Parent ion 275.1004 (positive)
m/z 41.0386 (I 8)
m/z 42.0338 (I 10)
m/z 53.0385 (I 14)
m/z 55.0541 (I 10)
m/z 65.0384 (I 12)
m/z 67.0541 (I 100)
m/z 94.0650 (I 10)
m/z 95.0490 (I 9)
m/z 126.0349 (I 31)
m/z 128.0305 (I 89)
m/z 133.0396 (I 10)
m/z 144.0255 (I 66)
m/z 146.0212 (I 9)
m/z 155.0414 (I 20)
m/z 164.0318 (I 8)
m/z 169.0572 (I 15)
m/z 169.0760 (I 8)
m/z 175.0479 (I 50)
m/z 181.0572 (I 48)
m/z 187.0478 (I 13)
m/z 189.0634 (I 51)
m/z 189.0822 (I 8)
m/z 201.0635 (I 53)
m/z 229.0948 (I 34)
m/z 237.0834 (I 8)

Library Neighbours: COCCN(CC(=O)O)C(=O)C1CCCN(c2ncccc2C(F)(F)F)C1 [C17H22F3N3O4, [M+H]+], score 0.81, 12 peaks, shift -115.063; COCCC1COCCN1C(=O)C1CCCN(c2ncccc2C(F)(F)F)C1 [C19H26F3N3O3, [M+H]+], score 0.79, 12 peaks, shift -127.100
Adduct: [M+H]+
Neutral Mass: 274.0929
Candidate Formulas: C12H13F3N2O2 (+0.8 ppm), C14H17ClF2O (-1.7 ppm), C7H14ClF3N6 (+3.9 ppm), C9H20ClFN2O2S (+4.8 ppm); 15 CHNOPSFCl formulas within 5 ppm
Formula: C12H13F3N2O2
Neutral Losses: CH2O2 (formic acid (or H2O + CO)) to 229.0948
Smiles: O=C(O)C1CCCN(c2ncccc2C(F)(F)F)C1
Name: 1-[3-(trifluoromethyl)pyridin-2-yl]piperidine-3-carboxylic acid
Instrument: Orbitrap ID-X
Collision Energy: NCE 60
